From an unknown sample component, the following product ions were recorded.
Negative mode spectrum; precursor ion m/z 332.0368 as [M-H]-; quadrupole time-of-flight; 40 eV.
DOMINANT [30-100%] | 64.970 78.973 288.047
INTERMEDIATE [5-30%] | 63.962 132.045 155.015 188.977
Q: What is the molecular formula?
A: C13H16ClNO5S
Q: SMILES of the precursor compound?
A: Cc1cccc(Cl)c1S(=O)(=O)N1CCOCC1CC(=O)O
Q: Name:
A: 2-[4-(2-chloro-6-methylbenzenesulfonyl)morpholin-3-yl]acetic acid
